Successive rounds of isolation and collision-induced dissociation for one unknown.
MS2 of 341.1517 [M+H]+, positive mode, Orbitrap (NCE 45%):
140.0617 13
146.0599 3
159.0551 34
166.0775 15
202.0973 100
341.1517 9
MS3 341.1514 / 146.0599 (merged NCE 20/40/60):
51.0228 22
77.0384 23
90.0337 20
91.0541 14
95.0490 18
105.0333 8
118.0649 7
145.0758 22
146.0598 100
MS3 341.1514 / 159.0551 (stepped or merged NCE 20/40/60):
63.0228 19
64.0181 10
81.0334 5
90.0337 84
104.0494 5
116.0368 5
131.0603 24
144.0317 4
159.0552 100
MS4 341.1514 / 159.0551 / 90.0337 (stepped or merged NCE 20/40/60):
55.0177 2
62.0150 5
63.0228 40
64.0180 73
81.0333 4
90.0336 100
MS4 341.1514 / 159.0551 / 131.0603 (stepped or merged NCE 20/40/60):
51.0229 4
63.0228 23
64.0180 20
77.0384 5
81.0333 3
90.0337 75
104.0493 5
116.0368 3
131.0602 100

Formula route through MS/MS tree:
C17H18FN6O+, minus C8H11FN4 gives C9H7N2O+, minus CO gives C8H7N2+
- State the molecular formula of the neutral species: C17H17FN6O
- Report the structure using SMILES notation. c1ccc2c(=O)n(C)c(N3CCN(c4ncc(F)cn4)CC3)nc2c1
